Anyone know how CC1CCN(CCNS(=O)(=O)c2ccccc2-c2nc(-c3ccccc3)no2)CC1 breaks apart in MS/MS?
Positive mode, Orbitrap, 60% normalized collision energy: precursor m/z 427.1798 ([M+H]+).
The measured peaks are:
m/z | Abund
58.0648 | 22
69.0695 | 10
84.0803 | 33
112.1116 | 13
117.0443 | 29
126.1273 | 74
146.0596 | 12
153.0002 | 8
168.9951 | 15
183.0110 | 8
184.0062 | 10
210.0220 | 100
